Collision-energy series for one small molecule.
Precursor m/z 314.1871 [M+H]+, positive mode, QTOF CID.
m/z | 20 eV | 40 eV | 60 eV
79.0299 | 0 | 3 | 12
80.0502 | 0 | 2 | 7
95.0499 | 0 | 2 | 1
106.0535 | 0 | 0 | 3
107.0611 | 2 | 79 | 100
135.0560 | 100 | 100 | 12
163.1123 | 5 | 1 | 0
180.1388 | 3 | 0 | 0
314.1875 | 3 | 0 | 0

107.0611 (C6H7N2+) becomes the base peak at high energy, while 135.0560 (C7H7N2O+) holds that role at low energy.
FRAGMENTS	135.0560 C7H7N2O+; 107.0611 C6H7N2+; 79.0299 C4H3N2+
FORMULA	C18H23N3O2
NAME	1-[4-methyl-2-(5-methylfuran-2-yl)piperidin-1-yl]-3-(pyrazin-2-yl)propan-1-one
SMILES	Cc1ccc(C2CC(C)CCN2C(=O)CCc2cnccn2)o1
